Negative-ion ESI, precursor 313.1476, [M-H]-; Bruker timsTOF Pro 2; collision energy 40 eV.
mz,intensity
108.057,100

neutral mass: 314.1543
formula: C17H19FN4O
smiles: Cc1nnccc1NC(=O)NCC1(c2cccc(F)c2)CCC1
